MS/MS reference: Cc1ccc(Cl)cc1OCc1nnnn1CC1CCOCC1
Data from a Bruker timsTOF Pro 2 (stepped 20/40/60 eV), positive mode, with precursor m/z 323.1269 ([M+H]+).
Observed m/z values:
69.0709 -- 6
79.0551 -- 6
81.0709 -- 18
99.0811 -- 100
125.0162 -- 9
155.0265 -- 9
225.0541 -- 10
323.1274 -- 11
Ion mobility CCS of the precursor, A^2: 179.1
